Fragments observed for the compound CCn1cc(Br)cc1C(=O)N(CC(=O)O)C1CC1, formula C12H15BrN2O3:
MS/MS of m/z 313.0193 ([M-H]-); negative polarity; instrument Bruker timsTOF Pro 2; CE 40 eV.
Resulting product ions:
BIG PEAKS (30-100%): 78.9181	143.9450 | MID-SIZE PEAKS (5-30%): 200.9666 | SMALL PEAKS (0-5%): 84.0451	96.0438	170.9308	171.9752	240.9988
Ion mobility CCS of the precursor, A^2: 249.1
